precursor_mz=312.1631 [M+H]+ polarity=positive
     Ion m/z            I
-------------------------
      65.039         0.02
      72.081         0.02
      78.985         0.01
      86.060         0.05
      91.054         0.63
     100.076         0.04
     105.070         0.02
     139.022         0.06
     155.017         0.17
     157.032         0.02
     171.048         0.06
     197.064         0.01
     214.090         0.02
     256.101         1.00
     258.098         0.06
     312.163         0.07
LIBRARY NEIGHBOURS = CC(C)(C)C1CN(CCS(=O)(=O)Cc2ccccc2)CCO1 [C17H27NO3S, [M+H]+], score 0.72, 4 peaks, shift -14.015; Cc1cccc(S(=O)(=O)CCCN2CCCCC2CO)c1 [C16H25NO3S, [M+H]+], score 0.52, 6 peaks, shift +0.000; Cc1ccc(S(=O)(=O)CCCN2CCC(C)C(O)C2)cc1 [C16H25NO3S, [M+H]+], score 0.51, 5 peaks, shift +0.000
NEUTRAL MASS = 311.1555
FORMULA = C16H25NO3S
FRAGMENTS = 256.101 C12H18NO3S+; 155.017 C7H7O2S+; 91.054 C7H7+
SMILES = Cc1ccc(S(=O)(=O)CC(C)NC2COC(C)(C)C2)cc1
NAME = 5,5-dimethyl-N-[1-(4-methylbenzenesulfonyl)propan-2-yl]oxolan-3-amine
INSTRUMENT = Bruker timsTOF Pro 2
COLLISION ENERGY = stepped 20/40/60 eV
CCS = 173.9
